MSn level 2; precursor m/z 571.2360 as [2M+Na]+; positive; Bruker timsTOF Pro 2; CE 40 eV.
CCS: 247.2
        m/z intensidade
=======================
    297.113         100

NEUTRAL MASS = 274.1230
FORMULA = C14H15FN4O
PRECURSOR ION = C28H30F2N8NaO2+
